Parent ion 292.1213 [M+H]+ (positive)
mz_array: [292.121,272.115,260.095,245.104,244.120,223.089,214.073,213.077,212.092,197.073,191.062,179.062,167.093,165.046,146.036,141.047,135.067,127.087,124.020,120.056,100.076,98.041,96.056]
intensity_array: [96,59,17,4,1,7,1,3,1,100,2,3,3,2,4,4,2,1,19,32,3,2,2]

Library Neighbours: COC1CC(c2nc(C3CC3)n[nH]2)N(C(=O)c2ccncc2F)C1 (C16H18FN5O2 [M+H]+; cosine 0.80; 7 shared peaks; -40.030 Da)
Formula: C13H14FN5O2
Fragments: 272.115 C13H14N5O2+; 260.095 C12H11FN5O+; 223.089 C11H12FN2O2+; 197.073 C9H10FN2O2+; 179.062 C9H8FN2O+; 141.047 C6H6FN2O+; 124.020 C6H3FNO+
Smiles: COC1CC(c2ncn[nH]2)N(C(=O)c2ccncc2F)C1
Instrument: Bruker timsTOF Pro 2
Collision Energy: 20 eV
Ccs: 165.3
